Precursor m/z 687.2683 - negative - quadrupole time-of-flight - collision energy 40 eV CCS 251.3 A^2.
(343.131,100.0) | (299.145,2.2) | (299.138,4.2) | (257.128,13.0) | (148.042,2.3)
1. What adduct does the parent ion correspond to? [2M-H]-
2. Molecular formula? C18H20N2O5
3. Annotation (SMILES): O=C1COc2cc(C(=O)N3C(C(=O)O)CC4CCCCC43)ccc2N1
